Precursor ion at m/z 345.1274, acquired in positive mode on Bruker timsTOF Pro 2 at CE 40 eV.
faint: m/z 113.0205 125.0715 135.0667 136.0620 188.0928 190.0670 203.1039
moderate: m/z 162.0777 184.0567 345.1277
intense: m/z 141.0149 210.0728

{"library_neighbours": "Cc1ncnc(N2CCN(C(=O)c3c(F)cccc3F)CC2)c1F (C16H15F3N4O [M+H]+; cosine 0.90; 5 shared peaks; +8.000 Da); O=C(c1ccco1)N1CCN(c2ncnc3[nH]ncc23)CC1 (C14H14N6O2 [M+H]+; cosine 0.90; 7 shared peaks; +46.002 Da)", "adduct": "[M+H]+", "candidate_formulas": "C16H14F2N6O (+1.2 ppm), C15H18F2N2O5 (+5.1 ppm), C18H23ClF2S (+7.0 ppm), C13H18F2N6OS (-8.6 ppm), C7H17F5N6O4 (-8.8 ppm); 81 CHNOPSFCl formulas within 10 ppm", "formula": "C16H14F2N6O", "fragments": "210.0728 C11H10F2NO+; 188.0928 C9H10N5+; 184.0567 C9H8F2NO+; 162.0777 C7H8N5+; 141.0149 C7H3F2O+", "name": "6-[4-(2,4-difluorobenzoyl)piperazin-1-yl]-7H-purine", "smiles": "O=C(c1ccc(F)cc1F)N1CCN(c2ncnc3nc[nH]c23)CC1"}
